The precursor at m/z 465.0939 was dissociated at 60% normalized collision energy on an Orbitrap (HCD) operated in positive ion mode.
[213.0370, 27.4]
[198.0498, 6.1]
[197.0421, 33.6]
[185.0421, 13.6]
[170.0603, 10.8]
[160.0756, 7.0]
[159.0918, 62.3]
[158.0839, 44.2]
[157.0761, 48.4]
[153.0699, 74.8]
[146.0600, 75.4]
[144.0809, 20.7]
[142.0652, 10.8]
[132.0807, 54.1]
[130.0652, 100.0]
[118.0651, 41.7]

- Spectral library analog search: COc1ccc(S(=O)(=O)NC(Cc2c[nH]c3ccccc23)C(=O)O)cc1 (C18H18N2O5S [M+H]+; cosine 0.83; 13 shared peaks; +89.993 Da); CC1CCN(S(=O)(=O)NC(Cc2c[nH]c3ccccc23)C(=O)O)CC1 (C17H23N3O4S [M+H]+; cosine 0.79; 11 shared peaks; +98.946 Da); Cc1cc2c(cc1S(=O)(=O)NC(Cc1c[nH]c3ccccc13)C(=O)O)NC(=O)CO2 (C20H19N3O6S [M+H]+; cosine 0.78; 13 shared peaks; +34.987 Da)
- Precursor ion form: [M+H]+
- Molecular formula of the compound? C24H20N2O4S2
- The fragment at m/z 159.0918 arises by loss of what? C14H10O4S2
- Propose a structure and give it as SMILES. Cc1ccc(C#Cc2ccc(S(=O)(=O)NC(Cc3c[nH]c4ccccc34)C(=O)O)s2)cc1
